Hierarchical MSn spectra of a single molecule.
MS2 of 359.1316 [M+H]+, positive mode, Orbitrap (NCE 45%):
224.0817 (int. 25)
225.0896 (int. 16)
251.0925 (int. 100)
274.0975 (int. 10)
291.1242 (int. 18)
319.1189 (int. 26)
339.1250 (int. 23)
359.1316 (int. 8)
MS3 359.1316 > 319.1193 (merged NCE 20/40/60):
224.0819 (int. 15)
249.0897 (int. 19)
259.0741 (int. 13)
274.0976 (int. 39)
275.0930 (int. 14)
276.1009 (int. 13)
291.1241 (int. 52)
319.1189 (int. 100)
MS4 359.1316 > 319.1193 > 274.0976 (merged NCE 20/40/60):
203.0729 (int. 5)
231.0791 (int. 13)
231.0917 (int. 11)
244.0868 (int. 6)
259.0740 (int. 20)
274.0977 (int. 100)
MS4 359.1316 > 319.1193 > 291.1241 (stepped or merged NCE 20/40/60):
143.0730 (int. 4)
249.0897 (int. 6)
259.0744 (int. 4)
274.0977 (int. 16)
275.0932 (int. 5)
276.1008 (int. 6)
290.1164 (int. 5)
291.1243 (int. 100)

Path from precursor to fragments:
C18H17F2N4O2+ -(F2H2)-> C18H15N4O2+ -(CH3NO)-> C17H12N3O+
C18H17F2N4O2+ -(F2H2)-> C18H15N4O2+ -(CO)-> C17H15N4O+
{"formula": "C18H16F2N4O2", "smiles": "C1(NC(=O)c2cccc(-c3cnc4[nH]c(=O)n(C)c4c3)c2)(C(F)F)CC1"}
